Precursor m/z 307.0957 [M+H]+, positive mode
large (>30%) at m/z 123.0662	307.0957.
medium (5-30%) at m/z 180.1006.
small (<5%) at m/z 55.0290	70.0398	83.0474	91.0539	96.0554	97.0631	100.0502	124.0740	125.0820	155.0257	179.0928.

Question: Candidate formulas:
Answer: C14H15ClN4O2 (+0.2 ppm), C9H12F2N6O4 (-1.3 ppm), C13H23O2PS2 (+2.3 ppm), C12H14N6O2S (-4.8 ppm); 30 CHNOPSFCl formulas within 5 ppm
Question: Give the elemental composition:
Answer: C14H15ClN4O2
Question: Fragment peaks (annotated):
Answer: 180.1006 C8H12N4O+; 123.0662 C5H7N4+; 83.0474 C3H5N3+
Question: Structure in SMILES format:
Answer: CC(Oc1cccc(Cl)c1)C(=O)N1CCn2cnnc2C1
Question: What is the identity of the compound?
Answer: 2-(3-CHLOROPHENOXY)-1-{5H,6H,7H,8H-[1,2,4]TRIAZOLO[4,3-A]PYRAZIN-7-YL}PROPAN-1-ONE
Question: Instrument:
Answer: Orbitrap ID-X, MSn scans merged into one pseudo-MS2
Question: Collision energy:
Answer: stepped or merged NCE 15/20/40/60
